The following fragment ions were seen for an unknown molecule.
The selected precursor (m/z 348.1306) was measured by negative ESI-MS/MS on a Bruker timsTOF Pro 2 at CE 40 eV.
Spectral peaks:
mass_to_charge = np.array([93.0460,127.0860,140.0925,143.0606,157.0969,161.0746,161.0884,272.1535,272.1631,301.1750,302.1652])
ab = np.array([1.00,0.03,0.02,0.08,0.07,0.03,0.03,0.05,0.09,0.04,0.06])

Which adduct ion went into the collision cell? [M-H]-. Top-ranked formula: C16H20FN5OS. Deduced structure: C(NC(=O)Nc1cccnc1)C1CC(F)CN1Cc1csc(C)n1. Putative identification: 3-{[(2S,4S)-4-fluoro-1-[(2-methyl-1,3-thiazol-4-yl)methyl]pyrrolidin-2-yl]methyl}-1-(pyridin-3-yl)urea.
